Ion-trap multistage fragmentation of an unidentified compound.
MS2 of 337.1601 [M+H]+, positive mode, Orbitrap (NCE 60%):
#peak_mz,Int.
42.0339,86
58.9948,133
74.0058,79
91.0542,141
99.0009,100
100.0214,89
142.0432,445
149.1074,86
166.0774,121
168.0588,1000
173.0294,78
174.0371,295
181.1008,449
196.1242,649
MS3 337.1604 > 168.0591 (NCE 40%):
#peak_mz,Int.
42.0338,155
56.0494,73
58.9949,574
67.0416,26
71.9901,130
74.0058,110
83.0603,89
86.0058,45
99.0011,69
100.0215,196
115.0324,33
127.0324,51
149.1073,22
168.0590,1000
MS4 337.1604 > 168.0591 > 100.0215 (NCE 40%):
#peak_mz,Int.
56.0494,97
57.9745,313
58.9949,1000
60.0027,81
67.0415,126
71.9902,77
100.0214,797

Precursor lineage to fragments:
C15H22FN6S+ -(C8H12FN3)-> C7H10N3S+
- Which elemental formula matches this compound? C15H21FN6S
- In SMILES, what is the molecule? Cc1nnc(N2CCN(c3ncnc(C(C)(C)C)c3F)CC2)s1
